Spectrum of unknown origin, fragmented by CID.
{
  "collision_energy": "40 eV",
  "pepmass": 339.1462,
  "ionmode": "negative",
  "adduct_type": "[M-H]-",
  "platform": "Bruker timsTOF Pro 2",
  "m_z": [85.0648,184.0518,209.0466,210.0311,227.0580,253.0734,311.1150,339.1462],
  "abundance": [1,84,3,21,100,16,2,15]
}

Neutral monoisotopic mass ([M-H]-): 339.1462 + 1.0073 = 340.1535 Da
Elemental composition C18H20N4O3 (-0.2 ppm, RDBE 11), picked from 48 formulas within 10 ppm.
Observed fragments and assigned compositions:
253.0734 C13H9N4O2-, loss of C5H10O
227.0580 C11H7N4O2-, loss of C7H12O
210.0311 C11H4N3O2-, loss of C7H15NO
209.0466 C11H5N4O-, loss of C7H14O2
184.0518 C10H6N3O-, loss of C8H13NO2
Matched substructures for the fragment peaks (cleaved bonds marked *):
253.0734 *C(C)NC(=O)c1c[nH]n2c1nc(=O)c1ccccc12
227.0580 *NC(=O)c1c[nH]n2c1nc(=O)c1ccccc12
210.0311 *C(=O)c1c[nH]n2c1nc(=O)c1ccccc12
184.0518 *c1c[nH]n2c1nc(=O)c1ccccc12
It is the C18H20N4O3 compound drawn as CC(CC1(O)CCC1)NC(=O)c1c[nH]n2c1nc(=O)c1ccccc12.
